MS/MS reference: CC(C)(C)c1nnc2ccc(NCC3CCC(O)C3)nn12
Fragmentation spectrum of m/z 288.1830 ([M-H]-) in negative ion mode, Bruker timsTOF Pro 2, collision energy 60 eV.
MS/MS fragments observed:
{"peaks": {"89.014": 51, "91.029": 25, "132.055": 35, "134.072": 55, "148.089": 48, "159.068": 1000, "163.099": 29, "175.099": 287, "190.111": 67}}
Collision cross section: 175.3
